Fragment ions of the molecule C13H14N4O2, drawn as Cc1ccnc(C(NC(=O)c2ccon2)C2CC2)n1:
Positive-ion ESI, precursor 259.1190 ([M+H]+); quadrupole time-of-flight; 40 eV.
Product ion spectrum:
[96.009,24] C4H2NO2+
[131.061,135] C8H7N2+
[132.069,1000] C8H8N2+
[145.077,240] C9H9N2+
[147.092,441] C9H11N2+
Collision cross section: 158.2
